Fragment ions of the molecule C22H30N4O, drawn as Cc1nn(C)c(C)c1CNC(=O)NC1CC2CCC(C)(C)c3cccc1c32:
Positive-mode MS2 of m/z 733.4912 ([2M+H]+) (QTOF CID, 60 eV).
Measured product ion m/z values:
{111.0921, 100} C6H11N2+
{123.0923, 82} C7H11N2+
{166.0978, 9} C8H12N3O+
{185.1319, 9} C14H17+
{367.2503, 70} C22H31N4O+
CCS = 279.7
